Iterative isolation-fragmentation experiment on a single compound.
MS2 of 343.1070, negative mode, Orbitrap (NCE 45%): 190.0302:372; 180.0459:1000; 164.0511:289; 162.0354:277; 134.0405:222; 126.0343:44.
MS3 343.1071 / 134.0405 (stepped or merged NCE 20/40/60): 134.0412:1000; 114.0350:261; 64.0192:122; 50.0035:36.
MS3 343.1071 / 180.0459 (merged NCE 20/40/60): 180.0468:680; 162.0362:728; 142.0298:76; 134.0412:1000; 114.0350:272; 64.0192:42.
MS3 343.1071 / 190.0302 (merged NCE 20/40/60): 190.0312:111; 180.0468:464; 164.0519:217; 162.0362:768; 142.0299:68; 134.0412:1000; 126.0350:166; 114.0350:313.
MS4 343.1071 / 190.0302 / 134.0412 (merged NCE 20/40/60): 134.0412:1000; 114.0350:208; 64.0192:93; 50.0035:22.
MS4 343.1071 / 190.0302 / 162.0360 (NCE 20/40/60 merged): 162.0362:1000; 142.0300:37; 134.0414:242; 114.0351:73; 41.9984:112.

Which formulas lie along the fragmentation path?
C16H15F4N2O2-, minus C8H10F3NO2 gives C8H5FN-
{"adduct": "[M-H]-", "formula": "C16H16F4N2O2", "smiles": "O=C1Nc2ccc(F)cc2C1CC(=O)N1CCCC(C(F)(F)F)C1"}
